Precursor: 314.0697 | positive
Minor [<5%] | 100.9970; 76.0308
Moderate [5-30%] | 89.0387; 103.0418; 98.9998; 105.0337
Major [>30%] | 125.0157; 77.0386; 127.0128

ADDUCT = [M+H]+
NEUTRAL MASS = 313.0618
FORMULA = C16H12ClN3O2
SMILES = O=C(Cc1ccc(Cl)cc1)Nc1nonc1-c1ccccc1
INSTRUMENT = Bruker timsTOF Pro 2
COLLISION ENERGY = 60 eV
CCS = 163.1
